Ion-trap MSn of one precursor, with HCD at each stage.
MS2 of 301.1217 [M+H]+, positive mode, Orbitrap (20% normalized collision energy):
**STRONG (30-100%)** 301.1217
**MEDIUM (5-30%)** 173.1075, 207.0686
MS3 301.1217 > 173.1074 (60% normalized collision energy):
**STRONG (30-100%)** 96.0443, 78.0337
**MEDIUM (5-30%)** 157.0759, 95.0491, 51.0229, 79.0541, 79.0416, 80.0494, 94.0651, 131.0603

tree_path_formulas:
C16H18ClN4+ -(C5H5ClN2)-> C11H13N2+
Top-ranked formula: C16H17ClN4
Top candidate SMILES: Clc1cnccc1N1CCC2CN(c3ccccn3)CC21
